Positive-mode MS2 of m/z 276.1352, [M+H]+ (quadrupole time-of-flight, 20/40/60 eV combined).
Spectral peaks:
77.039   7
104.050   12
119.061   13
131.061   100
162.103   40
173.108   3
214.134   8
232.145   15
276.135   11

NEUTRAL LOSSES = CO2 (carbon dioxide) to 232.145
FORMULA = C14H17N3O3
SMILES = CN(Cc1nc2ccccc2[nH]1)C(=O)C(C)(C)C(=O)O
